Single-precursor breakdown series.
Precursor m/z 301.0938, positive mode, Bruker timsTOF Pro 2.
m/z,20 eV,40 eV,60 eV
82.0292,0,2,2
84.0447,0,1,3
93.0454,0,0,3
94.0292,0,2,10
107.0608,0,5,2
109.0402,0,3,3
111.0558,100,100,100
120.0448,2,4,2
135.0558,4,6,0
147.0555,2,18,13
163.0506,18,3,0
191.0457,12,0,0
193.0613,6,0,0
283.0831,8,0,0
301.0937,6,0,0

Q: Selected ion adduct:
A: [M+H]+
Q: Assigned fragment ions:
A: 191.0457 C9H7N2O3+; 163.0506 C8H7N2O2+; 147.0555 C8H7N2O+; 111.0558 C5H7N2O+; 94.0292 C5H4NO+
Q: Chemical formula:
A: C14H12N4O4
Q: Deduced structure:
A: O=C(CCc1nc(-c2ccoc2)no1)Nc1cnccc1O
